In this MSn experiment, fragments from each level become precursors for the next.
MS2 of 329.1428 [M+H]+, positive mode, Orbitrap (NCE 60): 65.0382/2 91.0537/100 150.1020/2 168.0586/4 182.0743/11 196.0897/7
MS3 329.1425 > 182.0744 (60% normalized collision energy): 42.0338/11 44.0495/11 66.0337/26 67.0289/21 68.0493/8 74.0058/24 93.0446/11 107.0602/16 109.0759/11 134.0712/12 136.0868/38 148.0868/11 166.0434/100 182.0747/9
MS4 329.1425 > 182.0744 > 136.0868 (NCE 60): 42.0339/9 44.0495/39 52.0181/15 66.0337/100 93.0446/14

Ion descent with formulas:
C17H21N4OS+ -(C9H9NO)-> C8H12N3S+ -(CH2S)-> C7H10N3+
Q: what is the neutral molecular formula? C17H20N4OS. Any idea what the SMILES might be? CSc1nc(C)cc(N2CCN(Cc3ccccc3)C(=O)C2)n1. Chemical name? 1-benzyl-4-[6-methyl-2-(methylsulfanyl)pyrimidin-4-yl]piperazin-2-one.
